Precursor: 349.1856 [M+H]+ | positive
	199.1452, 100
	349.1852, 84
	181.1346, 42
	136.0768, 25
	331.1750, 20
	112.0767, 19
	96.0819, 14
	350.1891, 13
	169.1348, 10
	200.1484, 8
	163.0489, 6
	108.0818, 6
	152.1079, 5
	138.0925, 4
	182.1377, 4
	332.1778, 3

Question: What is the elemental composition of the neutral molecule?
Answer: C15H23F3N4O2
Question: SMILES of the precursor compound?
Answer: FC(F)(F)Cn1ccnc1CN1CCCC(O)(CC(=O)N(C)C)C1
Question: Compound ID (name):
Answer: 2-(3-hydroxy-1-{[1-(2,2,2-trifluoroethyl)-1H-imidazol-2-yl]methyl}piperidin-3-yl)-N,N-dimethylacetamide
Question: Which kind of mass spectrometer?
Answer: Bruker timsTOF Pro 2
Question: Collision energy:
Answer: stepped 20/40/60 eV
Question: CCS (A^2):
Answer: 174.2
